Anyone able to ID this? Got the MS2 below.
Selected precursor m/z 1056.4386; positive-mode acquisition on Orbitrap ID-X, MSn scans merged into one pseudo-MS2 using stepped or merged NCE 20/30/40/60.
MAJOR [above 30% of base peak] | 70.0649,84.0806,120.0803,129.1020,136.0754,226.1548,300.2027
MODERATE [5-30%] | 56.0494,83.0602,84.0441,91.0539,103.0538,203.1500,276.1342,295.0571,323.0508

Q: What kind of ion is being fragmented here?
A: [M+H]+
Q: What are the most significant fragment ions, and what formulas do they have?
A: 136.0754 C8H10NO+; 120.0803 C8H10N+; 70.0649 C4H8N+
Q: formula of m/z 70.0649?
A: C4H8N+
Q: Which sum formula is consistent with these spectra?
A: C46H65N13O12S2
Q: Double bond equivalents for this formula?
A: 21
Q: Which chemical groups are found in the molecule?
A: amide; lactam; phenol; primary amine; benzene ring; pyrrolidine
Q: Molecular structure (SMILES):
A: NCCCCC(NC(=O)C1CCCN1C(=O)C1CSSCC(N)C(=O)NC(Cc2ccc(O)cc2)C(=O)NC(Cc2ccccc2)C(=O)NC(CCC(N)=O)C(=O)NC(CC(N)=O)C(=O)N1)C(=O)NCC(N)=O
Q: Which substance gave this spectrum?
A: Lypressin
